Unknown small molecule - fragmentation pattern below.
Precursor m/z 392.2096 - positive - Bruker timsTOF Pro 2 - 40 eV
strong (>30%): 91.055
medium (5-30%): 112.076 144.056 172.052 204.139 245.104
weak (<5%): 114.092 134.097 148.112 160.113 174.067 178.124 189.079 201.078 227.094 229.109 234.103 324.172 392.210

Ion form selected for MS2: [M+H]+. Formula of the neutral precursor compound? C22H25N5O2. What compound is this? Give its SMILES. N(CC1CN(Cc2ccccc2)CCCO1)C(=O)c1cccc(-n2cccn2)n1.
